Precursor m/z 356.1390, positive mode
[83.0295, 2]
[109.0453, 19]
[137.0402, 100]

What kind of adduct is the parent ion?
[M+H]+
Formula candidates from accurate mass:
C17H17F4N3O (+2.7 ppm), C9H16F3N9O3 (-3.1 ppm), C12H20F3N5O2S (+7.7 ppm), C17H23FNO4P (-8.9 ppm); 71 CHNOPSFCl formulas within 10 ppm
Molecular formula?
C17H17F4N3O
Major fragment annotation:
137.0402 C8H6FO+; 109.0453 C7H6F+
If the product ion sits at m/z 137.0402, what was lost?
C9H12F3N3
Functional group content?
amide; benzene ring; piperidine; imidazole; trifluoromethyl; aryl fluoride
Putative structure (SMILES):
Cc1cc(F)ccc1C(=O)N1CCCC(c2ncc(C(F)(F)F)[nH]2)C1
Which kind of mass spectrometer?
Bruker timsTOF Pro 2
Which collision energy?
40 eV
CCS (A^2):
175.9
